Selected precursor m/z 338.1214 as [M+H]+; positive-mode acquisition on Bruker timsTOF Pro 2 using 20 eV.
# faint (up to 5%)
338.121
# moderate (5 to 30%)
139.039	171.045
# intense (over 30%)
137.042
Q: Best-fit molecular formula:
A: C20H19NO2S
Q: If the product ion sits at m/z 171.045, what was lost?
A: C9H13NS
Q: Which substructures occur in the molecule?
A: amide; phenol; thioether; benzene ring
Q: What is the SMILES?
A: CSc1ccc(CN(C)C(=O)c2cc3ccccc3cc2O)cc1
